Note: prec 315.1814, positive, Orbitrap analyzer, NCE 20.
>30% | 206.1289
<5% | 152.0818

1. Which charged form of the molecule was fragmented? [M+H]+
2. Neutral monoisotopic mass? 314.1743
3. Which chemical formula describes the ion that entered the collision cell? C17H23N4O2+
4. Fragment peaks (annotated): 206.1289 C11H16N3O+
5. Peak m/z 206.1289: C11H16N3O+
6. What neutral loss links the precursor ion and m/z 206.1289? C6H7NO
7. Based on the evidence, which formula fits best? C17H22N4O2
8. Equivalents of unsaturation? 9
9. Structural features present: methoxy, pyridine, piperidine
10. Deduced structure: COc1nccnc1N1CCCC(COc2ccnc(C)c2)C1
11. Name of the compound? 2-methoxy-3-(3-{[(2-methylpyridin-4-yl)oxy]methyl}piperidin-1-yl)pyrazine
